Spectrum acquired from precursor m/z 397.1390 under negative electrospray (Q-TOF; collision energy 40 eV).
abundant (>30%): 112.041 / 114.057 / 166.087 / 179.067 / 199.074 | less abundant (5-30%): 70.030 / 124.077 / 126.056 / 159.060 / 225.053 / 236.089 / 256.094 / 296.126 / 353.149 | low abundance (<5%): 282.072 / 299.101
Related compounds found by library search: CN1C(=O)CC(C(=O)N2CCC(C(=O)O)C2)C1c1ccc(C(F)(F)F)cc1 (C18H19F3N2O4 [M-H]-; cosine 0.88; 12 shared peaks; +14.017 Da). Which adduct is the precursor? [M-H]-. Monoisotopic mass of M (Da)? 398.1453. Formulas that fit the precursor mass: C13H25F2N6O2PS (-0.7 ppm), C19H21F3N2O4 (+2.3 ppm), C25H19FN2O2 (+8.1 ppm), C17H29ClF2N2S2 (+8.5 ppm); 143 CHNOPSFCl formulas within 10 ppm. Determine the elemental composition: C19H21F3N2O4. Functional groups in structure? carboxylic acid, amide, lactam, benzene ring, pyrrolidine, trifluoromethyl. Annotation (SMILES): CN1C(=O)CCC(C(=O)N2CCC(C(=O)O)C2)C1c1ccc(C(F)(F)F)cc1.
